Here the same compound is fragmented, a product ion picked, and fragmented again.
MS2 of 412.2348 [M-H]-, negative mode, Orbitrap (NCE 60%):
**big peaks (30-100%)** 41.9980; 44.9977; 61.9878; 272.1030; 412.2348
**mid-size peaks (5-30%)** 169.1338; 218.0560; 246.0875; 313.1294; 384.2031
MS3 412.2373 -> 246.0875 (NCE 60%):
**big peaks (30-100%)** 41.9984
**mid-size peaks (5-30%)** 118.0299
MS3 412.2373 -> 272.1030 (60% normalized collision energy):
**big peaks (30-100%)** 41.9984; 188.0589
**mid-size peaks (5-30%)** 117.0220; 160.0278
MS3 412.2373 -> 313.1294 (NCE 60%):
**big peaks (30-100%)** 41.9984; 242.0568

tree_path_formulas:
C22H30N5O3- -(C10H18N2)-> C12H12N3O3-
C22H30N5O3- -(C8H16N2)-> C14H14N3O3-
C22H30N5O3- -(C6H13N)-> C16H17N4O3-
FORMULA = C22H31N5O3
SMILES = CCn1c(=O)[nH]c2cc(C(=O)N(C)C3CCN(C4CCN(C)CC4)C3)ccc2c1=O
